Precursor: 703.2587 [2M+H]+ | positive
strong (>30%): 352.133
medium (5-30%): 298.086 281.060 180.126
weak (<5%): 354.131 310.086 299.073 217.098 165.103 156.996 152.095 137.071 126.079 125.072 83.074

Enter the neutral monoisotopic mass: 351.1253. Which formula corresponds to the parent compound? C16H21N3O4S. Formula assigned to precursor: C32H43N6O8S2+. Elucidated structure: CC(C)c1nnc(COc2ccc(S(=O)(=O)NCC3CC3)cc2)o1. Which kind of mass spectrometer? Bruker timsTOF Pro 2. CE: stepped 20/40/60 eV. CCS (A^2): 258.3.
